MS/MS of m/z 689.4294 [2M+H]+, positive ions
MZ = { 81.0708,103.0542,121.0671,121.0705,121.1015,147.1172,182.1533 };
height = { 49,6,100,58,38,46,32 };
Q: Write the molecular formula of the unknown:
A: C20H28N2O3
Q: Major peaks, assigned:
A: 147.1172 C11H15+; 121.0671 C8H9O+; 81.0708 C6H9+
Q: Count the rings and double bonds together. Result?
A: 8
Q: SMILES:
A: CC(NC(=O)N1CC2(CCC2)C1C1CCOCC1)c1cccc(O)c1
Q: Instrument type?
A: Bruker timsTOF Pro 2
Q: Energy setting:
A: 60 eV
Q: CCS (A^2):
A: 265.2
